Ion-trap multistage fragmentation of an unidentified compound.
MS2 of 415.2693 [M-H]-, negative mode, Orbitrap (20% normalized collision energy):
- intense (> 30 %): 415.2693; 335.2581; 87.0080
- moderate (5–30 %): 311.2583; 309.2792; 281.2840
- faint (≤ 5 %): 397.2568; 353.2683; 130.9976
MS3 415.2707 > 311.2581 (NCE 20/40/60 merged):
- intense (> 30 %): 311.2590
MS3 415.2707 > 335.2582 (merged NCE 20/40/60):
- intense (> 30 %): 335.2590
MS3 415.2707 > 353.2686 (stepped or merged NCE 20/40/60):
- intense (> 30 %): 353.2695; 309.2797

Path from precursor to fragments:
C22H39O7- -(C3H4O4)-> C19H35O3-
C22H39O7- -(CH4O4)-> C21H35O3-
C22H39O7- -(CH2O3)-> C21H37O4-
1. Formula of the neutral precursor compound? C22H40O7
2. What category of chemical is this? Carboxylic acids and derivatives
3. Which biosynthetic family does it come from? Fatty acids; Fatty Acids and Conjugates; Dicarboxylic acids
4. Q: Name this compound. Agaric acid
5. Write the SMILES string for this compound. CCCCCCCCCCCCCCCCC(C(=O)O)C(O)(CC(=O)O)C(=O)O
6. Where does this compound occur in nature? Ischnoderma benzoinum
